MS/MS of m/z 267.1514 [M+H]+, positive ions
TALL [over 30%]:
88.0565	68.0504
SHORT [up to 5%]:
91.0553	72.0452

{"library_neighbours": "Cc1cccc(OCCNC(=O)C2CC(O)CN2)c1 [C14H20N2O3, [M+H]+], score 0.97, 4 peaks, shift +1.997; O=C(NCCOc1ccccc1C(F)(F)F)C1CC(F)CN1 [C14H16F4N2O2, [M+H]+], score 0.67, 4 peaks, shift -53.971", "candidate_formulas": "C7H19FN8S (+1.4 ppm), C12H24FO3P (-2.2 ppm), C14H19FN2O2 (+4.0 ppm), C14H22N2OS (-4.4 ppm), C11H23FN2O2S (-8.7 ppm); 13 CHNOPSFCl formulas within 10 ppm", "formula": "C14H19FN2O2", "groups": "amide, secondary amine, benzene ring, pyrrolidine", "smiles": "Cc1ccccc1OCCNC(=O)C1CC(F)CN1", "instrument": "Bruker timsTOF Pro 2", "collision_energy": "60 eV", "ccs": "157.2"}
